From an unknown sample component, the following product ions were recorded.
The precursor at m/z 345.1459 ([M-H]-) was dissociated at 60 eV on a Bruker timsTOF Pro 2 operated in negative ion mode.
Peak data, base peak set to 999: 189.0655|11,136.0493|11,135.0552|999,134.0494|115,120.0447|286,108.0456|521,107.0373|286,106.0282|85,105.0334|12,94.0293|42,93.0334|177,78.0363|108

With [M-H]- as the ion type, we get M = 345.1459 + 1.0073 = 346.1532.
Taking C18H22N2O5 from the 68 candidates at 10 ppm (+0.9 ppm error, RDBE 9).
How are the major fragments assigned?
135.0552 C7H7N2O-, loss of C11H14O4
120.0447 C7H6NO-, loss of C11H15NO4
108.0456 C6H6NO-, loss of C12H15NO4
107.0373 C6H5NO-, loss of C12H16NO4
93.0334 C6H5O-, loss of C12H16N2O4
Answer: C18H22N2O5, CN1C(=O)COc2ccc(NC(=O)C3(C(=O)O)C(C)(C)C3(C)C)cc21
